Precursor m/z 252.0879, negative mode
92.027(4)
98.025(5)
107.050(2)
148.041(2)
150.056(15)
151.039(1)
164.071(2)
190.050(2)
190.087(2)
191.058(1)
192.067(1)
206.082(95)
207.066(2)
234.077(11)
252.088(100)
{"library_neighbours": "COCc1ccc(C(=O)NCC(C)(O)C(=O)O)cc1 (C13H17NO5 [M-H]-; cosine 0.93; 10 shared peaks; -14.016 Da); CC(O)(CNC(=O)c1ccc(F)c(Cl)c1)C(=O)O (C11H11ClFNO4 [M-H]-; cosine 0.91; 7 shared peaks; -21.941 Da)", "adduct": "[M-H]-", "candidate_formulas": "C8H11F4N5 (+0.5 ppm), C12H15NO5 (+0.6 ppm), C10H17F2NO2S (+1.5 ppm); 10 CHNOPSFCl formulas within 10 ppm", "formula": "C12H15NO5", "smiles": "COc1cccc(C(=O)NCC(C)(O)C(=O)O)c1", "instrument": "Bruker timsTOF Pro 2", "collision_energy": "stepped 20/40/60 eV", "ccs": "157.4"}
